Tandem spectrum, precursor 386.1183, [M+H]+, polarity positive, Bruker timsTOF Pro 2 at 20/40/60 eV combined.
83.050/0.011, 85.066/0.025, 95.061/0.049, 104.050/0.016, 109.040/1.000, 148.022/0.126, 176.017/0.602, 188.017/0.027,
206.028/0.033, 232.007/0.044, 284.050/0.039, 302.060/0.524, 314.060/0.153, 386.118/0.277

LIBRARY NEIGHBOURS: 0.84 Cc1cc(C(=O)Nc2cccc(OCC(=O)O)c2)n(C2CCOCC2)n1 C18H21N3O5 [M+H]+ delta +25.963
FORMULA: C19H19N3O4S
GROUPS: carboxylic acid; amide; benzene ring; thiophene; pyrazole
SMILES: Cc1cc(C(=O)Nc2ccc3sc(C(=O)O)cc3c2)n(C2CCOCC2)n1
NAME: 5-[3-methyl-1-(oxan-4-yl)-1H-pyrazole-5-amido]-1-benzothiophene-2-carboxylic acid
